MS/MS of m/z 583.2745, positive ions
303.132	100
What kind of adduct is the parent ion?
[2M+Na]+
Chemical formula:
C14H20N2O4
What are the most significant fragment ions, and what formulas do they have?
303.132 C14H20N2NaO4+
Degree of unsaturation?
6
Which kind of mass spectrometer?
Bruker timsTOF Pro 2
Which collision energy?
40 eV
Collision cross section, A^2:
232.6
